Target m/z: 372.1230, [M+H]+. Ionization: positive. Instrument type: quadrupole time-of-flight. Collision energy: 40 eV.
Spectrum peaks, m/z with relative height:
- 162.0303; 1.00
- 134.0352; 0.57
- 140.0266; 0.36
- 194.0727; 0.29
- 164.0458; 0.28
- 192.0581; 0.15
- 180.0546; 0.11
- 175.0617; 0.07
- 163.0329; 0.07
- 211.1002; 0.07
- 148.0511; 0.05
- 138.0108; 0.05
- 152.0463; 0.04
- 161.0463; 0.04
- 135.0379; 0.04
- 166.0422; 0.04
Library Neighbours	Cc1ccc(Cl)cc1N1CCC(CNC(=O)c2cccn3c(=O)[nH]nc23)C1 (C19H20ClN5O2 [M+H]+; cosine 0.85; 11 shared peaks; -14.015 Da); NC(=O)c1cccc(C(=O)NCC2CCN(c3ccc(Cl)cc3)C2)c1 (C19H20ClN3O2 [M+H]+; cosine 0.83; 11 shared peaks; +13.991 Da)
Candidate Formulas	C15H18F5NO4 (+0.3 ppm), C18H18ClN5O2 (+2.2 ppm), C12H22F5NO4S (-8.7 ppm), C17H23FNO3PS (+10.0 ppm); 108 CHNOPSFCl formulas within 10 ppm
Formula	C18H18ClN5O2
Rdbe	12
Groups	amide; aniline nitrogen; benzene ring; pyridine; pyrrolidine; imidazole; aryl chloride
Smiles	O=C(NCC1CCN(c2ccccc2Cl)C1)c1ccc2[nH]c(=O)[nH]c2n1
Name	N-{[1-(2-chlorophenyl)pyrrolidin-3-yl]methyl}-2-oxo-1H,2H,3H-imidazo[4,5-b]pyridine-5-carboxamide
